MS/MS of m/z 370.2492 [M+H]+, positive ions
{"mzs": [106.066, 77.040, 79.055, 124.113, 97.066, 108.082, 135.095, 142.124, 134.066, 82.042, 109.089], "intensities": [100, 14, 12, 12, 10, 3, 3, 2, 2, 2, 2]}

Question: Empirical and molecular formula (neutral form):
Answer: C22H31N3O2
Question: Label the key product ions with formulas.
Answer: 124.113 C8H14N+; 106.066 C7H8N+; 97.066 C6H9O+; 79.055 C6H7+; 77.040 C6H5+
Question: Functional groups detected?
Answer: amide; pyridine; piperidine
Question: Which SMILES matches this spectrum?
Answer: Cc1cnc(C(=O)N2CCC(C3(NC(=O)C4CC4(C)C)CC3)CC2)c(C)c1
Question: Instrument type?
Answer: Bruker timsTOF Pro 2
Question: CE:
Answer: 60 eV
Question: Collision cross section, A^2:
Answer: 190.1
